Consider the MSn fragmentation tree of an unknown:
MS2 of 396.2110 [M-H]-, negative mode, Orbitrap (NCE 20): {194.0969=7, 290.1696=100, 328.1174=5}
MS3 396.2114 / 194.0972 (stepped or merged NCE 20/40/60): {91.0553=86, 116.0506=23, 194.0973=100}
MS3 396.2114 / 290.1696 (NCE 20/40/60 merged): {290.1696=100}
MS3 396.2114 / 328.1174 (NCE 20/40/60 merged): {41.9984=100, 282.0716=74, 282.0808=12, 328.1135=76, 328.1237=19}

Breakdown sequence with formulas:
C23H30N3OS-, minus C9H18N2OS gives C14H12N-
C23H30N3OS-, minus C7H6O gives C16H24N3S-
1. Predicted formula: C23H31N3OS
2. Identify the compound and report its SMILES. CN(C)C1CCCCC1NC(=S)NC(c1ccccc1)C(O)c1ccccc1
